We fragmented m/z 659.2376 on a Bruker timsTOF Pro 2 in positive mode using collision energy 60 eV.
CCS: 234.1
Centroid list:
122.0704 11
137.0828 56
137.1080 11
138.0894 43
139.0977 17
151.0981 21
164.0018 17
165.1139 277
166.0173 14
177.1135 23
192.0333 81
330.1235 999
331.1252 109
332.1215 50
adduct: [2M+H]+
formula: C15H16ClN7
precursor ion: C30H33Cl2N14+
fragments: 330.1235 C15H17ClN7+; 165.1139 C8H13N4+; 137.0828 C6H9N4+
rdbe: 11
smiles: Cc1nnc2n1CCN(C1CN(c3ncc(C#N)cc3Cl)C1)C2
